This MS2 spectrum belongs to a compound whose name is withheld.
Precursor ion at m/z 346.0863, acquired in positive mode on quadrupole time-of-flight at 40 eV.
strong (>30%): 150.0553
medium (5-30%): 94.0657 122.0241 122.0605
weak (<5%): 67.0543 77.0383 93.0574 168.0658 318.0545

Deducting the [M+H]+ adduct from the precursor gives 346.0863 - 1.0073 = 345.0790 Da.
Formula: C16H15N3O4S, +2.0 ppm, RDBE 11 (one of 90 candidates at 10 ppm).
Main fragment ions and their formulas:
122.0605 C7H8NO+, loss of C9H8N2O3S
94.0657 C6H8N+, loss of C10H8N2O4S
Which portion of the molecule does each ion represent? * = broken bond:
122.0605 *c1coc(C2CCC2)n1
Answer: C16H15N3O4S, n1c(-c2nc(-c3ccc(S(C)(=O)=O)cc3)no2)coc1C1CCC1
